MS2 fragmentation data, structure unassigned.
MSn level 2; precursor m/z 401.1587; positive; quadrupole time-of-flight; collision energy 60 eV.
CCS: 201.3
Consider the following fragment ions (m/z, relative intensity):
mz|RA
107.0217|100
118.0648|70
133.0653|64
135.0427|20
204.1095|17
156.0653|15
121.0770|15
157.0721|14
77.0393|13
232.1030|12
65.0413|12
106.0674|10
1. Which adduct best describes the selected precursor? [M+Na]+
2. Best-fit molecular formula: C21H22N4O3
3. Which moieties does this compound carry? methoxy, aniline nitrogen, urea, benzene ring
4. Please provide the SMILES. COc1ccc(-c2cnc(CNc3ccccc3CN3CCNC3=O)o2)cc1
